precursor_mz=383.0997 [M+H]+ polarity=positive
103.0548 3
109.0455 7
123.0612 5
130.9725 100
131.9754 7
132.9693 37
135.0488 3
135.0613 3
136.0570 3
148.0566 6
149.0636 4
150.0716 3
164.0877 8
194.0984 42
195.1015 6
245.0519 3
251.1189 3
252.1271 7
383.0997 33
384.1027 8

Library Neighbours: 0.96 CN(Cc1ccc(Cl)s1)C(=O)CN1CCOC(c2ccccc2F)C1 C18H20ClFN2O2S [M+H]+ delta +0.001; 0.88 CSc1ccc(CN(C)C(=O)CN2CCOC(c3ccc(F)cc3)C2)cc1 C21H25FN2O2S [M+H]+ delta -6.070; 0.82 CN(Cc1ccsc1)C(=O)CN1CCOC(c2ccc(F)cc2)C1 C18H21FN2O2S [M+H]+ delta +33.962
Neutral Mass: 382.0918
Formula: C18H20ClFN2O2S
Fragments: 252.1271 C13H17FN2O2+; 194.0984 C11H13FNO+; 164.0877 C10H11FN+; 148.0566 C9H7FN+; 109.0455 C7H6F+
Diagnostic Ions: 109.0455 = fluorobenzyl
Groups: amide; tertiary amine; benzene ring; morpholine; thiophene; aryl fluoride; aryl chloride
Smiles: C1CN(CC(=O)N(C)Cc2ccc(Cl)s2)CC(c2ccc(F)cc2)O1
Instrument: Bruker timsTOF Pro 2
Collision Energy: 20/40/60 eV combined
Ccs: 191.8
